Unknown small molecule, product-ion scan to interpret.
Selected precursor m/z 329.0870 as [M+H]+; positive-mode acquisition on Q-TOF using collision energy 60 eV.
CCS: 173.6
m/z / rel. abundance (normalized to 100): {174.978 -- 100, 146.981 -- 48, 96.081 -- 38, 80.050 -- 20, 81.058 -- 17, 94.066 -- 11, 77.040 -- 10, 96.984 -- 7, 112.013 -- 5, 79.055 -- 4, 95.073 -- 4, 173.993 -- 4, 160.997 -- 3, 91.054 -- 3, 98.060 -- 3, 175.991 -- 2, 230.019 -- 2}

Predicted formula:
C15H15ClF2N2O2
Tentative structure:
Cc1noc(C)c1C(C)(C)NC(=O)c1ccc(Cl)c(F)c1F
Identify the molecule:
4-chloro-N-[2-(3,5-dimethyl-1,2-oxazol-4-yl)propan-2-yl]-2,3-difluorobenzamide
